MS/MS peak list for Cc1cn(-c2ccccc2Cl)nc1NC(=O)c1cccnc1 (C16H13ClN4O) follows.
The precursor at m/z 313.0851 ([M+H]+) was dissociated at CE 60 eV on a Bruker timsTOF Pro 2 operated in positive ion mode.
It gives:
"m/z","I(rel)"
"155.0608","1.00"
"80.0500","0.67"
"78.0345","0.42"
"111.0001","0.42"
"130.0656","0.40"
"138.0112","0.23"
"131.0702","0.23"
